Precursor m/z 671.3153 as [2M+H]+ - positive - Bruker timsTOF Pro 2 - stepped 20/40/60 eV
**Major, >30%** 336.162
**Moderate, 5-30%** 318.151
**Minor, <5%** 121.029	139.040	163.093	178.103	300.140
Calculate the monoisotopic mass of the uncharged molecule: 335.1533
Which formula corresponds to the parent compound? C18H22FNO4
Report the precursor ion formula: C36H45F2N2O8+
Annotated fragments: 300.140 C18H19FNO2+
Structural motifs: amide, alcohol, benzene ring, pyrrolidine, aryl fluoride
Molecular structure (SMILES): CC1CCN(C(=O)C2=CC(O)C(O)C(O)C2)C1c1cccc(F)c1
